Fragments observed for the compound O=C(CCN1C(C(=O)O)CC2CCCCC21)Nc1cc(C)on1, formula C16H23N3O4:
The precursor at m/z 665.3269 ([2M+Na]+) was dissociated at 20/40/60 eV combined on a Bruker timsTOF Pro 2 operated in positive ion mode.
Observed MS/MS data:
strong (>30%): 175.048 [C7H8N2NaO2+] 344.159 [C16H23N3NaO4+]
medium (5-30%): 192.101 [C11H14NO2+] 204.100 [C10H15NNaO2+]
CCS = 250.4
